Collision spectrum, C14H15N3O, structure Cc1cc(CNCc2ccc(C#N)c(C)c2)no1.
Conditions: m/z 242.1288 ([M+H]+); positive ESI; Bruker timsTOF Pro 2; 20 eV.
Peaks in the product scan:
130.066 (100) C9H8N+
98.060 (7) C5H8NO+
159.092 (5) C10H11N2+
242.129 (5) C14H16N3O+
145.076 (4) C9H9N2+
111.056 (2) C5H7N2O+
